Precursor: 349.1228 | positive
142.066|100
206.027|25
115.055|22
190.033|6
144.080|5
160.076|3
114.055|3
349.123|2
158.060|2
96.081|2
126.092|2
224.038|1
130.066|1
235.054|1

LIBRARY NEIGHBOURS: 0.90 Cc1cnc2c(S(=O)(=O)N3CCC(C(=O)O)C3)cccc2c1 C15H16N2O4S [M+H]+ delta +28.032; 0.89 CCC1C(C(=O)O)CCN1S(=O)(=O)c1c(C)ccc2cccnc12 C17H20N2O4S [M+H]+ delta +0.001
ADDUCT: [M+H]+
NEUTRAL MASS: 348.1144
CANDIDATE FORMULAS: C17H20N2O4S (+3.3 ppm), C12H27Cl2N2O3P (+5.4 ppm), C14H21F5O2S (-7.8 ppm), C10H12F4N10 (-7.8 ppm), C14H22ClFN4OS (-9.1 ppm); 93 CHNOPSFCl formulas within 10 ppm
FORMULA: C17H20N2O4S
SMILES: c1cc(C)nc2c(S(=O)(=O)N3CCC(C(=O)O)C3CC)cccc12
NAME: 2-ethyl-1-[(2-methylquinolin-8-yl)sulfonyl]pyrrolidine-3-carboxylic acid
INSTRUMENT: Bruker timsTOF Pro 2
COLLISION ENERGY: 40 eV
CCS: 175.9
